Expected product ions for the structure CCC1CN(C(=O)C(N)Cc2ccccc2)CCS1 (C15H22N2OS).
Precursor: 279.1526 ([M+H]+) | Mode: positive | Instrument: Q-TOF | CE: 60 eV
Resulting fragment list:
mz:76.0221 rel:4 / mz:77.0388 rel:44 / mz:91.0548 rel:18 / mz:93.0704 rel:12 / mz:102.0467 rel:3 / mz:103.0549 rel:100 / mz:118.0658 rel:2 / mz:119.0729 rel:3 / mz:120.0815 rel:52
